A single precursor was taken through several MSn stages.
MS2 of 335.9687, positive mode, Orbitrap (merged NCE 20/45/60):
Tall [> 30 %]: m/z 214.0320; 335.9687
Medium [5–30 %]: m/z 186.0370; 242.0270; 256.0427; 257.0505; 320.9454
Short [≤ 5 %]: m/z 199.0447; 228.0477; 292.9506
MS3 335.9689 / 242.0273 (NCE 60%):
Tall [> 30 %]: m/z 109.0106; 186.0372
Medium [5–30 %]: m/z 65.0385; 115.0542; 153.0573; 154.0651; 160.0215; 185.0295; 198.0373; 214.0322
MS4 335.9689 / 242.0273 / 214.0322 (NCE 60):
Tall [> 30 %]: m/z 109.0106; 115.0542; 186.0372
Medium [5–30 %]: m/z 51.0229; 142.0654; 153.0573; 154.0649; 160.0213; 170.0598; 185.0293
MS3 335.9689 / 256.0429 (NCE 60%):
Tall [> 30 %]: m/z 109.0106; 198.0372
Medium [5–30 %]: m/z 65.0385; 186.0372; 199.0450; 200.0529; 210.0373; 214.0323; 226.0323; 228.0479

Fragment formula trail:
C14H11BrNO2S+, minus CH3Br gives C13H8NO2S+, minus CO gives C12H8NOS+
C14H11BrNO2S+, minus BrH gives C14H10NO2S+
Precursor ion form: [M+H]+. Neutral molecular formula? C14H10BrNO2S. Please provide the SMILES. COc1cc(-c2nc3ccccc3s2)cc(Br)c1O.
